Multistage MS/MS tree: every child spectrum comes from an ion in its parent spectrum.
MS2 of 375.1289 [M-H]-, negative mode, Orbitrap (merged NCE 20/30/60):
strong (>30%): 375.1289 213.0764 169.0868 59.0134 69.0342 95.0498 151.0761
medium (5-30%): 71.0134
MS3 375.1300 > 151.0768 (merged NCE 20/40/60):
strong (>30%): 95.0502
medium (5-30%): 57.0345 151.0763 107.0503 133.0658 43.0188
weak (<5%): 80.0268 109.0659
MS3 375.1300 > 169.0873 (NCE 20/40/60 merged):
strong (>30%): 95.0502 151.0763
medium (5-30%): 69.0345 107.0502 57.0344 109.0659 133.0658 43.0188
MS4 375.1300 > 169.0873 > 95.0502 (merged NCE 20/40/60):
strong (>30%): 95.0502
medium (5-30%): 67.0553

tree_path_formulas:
C16H23O10- -(C7H12O8)-> C9H11O2-
C16H23O10- -(C7H10O7)-> C9H13O3- -(C3H6O2)-> C6H7O-
1. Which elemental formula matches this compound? C16H24O10
2. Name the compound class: Terpene glycosides
3. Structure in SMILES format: C1(O)C(O)C(CO)OC(OC2OC=C(C(=O)O)C3CC(O)C(C)C23)C1O
4. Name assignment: 8-Epiloganic acid
5. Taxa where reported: Strychnos lucida, Strychnos nux-vomica and 63 more
